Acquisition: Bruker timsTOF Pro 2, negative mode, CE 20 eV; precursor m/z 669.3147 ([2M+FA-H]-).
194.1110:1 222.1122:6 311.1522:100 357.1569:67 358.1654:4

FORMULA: C17H20N4O2
SMILES: Cc1cc(NC(=O)C2CCCN2C(=O)Cc2ccccc2)[nH]n1
